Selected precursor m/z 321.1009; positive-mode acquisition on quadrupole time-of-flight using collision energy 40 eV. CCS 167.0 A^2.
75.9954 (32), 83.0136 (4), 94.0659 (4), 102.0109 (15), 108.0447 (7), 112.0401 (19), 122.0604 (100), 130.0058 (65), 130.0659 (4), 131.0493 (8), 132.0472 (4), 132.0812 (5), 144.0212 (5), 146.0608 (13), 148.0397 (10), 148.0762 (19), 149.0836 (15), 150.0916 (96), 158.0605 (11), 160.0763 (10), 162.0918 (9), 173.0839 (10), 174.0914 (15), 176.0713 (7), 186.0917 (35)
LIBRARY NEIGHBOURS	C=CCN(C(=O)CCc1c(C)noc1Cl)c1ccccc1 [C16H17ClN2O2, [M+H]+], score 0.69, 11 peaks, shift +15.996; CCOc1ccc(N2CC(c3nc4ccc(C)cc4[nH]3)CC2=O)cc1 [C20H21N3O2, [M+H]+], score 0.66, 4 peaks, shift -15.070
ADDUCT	[M+H]+
CANDIDATE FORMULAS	C16H17ClN2O3 (+2.7 ppm), C9H20O12 (-5.8 ppm), C12H21N2O4PS (-7.3 ppm); 76 CHNOPSFCl formulas within 10 ppm
FORMULA	C16H17ClN2O3
FRAGMENTS	186.0917 C12H12NO+, 150.0916 C9H12NO+, 130.0058 C5H5ClNO+, 122.0604 C7H8NO+, 75.9954 C2H3ClN+
SMILES	Cc1noc(Cl)c1CCC(=O)N1CCCc2cccc(O)c21
